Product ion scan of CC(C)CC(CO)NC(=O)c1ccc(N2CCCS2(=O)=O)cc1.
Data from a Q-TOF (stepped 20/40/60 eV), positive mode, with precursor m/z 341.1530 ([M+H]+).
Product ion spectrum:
77.0388 3 (C6H5+)
78.0342 3
100.1127 2 (C6H14N+)
104.0502 9 (C7H6N+)
117.0581 3 (C8H7N+)
132.0455 39 (C8H6NO+)
224.0382 100 (C10H10NO3S+)
226.0354 7
341.1534 7 (C16H25N2O4S+)
CCS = 187.6
